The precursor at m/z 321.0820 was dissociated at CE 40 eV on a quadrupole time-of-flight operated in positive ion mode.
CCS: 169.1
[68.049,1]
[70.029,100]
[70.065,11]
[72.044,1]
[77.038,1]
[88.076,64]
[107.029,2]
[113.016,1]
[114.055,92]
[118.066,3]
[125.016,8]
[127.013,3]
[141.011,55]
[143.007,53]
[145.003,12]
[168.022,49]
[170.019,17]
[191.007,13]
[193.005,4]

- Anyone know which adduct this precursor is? [M+H]+
- Elemental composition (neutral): C13H15ClF2N2O3
- What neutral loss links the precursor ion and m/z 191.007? C5H10N2O2
- Unsaturation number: 6
- Which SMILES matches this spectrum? O=C(NCc1cc(Cl)ccc1OC(F)F)N1CCOCC1
- Common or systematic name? N-{[5-chloro-2-(difluoromethoxy)phenyl]methyl}morpholine-4-carboxamide
